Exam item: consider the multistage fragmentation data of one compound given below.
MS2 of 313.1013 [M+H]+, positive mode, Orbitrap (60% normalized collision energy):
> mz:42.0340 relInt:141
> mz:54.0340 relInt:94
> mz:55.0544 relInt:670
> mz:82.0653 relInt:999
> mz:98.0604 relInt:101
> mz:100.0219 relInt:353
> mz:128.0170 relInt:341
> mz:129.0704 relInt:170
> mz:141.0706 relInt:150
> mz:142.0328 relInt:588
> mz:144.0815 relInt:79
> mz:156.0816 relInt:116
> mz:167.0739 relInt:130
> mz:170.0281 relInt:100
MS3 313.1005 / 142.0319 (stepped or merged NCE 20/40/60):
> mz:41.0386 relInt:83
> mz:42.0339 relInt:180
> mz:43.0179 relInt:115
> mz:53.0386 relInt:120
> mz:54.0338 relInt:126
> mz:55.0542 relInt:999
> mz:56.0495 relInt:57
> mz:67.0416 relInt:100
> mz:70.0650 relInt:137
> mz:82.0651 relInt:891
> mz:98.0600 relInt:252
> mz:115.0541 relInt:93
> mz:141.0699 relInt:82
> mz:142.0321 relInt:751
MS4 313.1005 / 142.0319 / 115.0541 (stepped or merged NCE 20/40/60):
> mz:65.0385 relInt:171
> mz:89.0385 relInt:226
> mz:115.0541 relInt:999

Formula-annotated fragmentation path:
C17H17N2O2S+, minus C11H9NO gives C6H8NOS+
What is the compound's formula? C17H16N2O2S. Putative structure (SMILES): Cc1nc(SCC(=O)Nc2cccc3ccccc23)oc1C.
